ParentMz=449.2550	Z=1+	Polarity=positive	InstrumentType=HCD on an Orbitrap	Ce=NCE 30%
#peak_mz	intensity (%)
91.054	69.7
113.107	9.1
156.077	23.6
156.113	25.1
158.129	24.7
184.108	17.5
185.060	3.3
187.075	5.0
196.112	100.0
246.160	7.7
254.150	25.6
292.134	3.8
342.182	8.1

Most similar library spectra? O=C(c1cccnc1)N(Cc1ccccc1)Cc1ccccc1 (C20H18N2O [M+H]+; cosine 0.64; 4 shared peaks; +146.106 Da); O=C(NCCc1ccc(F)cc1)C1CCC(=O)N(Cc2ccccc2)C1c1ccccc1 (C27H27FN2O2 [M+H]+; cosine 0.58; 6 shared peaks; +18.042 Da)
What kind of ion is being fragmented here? [M+H]+
Neutral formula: C26H32N4O3
What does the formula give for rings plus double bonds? 13
Tentative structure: O=C(N)CN1CCCN(C(=O)C2CCC(=O)N(Cc3ccccc3)C2c2ccccc2)CC1
